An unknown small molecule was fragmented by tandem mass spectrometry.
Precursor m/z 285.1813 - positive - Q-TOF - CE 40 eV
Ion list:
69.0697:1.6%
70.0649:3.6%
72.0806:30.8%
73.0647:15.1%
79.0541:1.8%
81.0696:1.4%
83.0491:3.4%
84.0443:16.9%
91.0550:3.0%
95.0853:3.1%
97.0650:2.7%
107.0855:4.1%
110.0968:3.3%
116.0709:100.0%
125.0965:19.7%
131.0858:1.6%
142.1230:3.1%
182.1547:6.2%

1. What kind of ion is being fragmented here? [M+H]+
2. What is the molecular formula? C14H24N2O4
3. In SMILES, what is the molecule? N(C(=O)C(C)(C)NC(=O)OC)C1C2CCOC2C1(C)C
4. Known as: methyl N-[1-({7,7-dimethyl-2-oxabicyclo[3.2.0]heptan-6-yl}carbamoyl)-1-methylethyl]carbamate
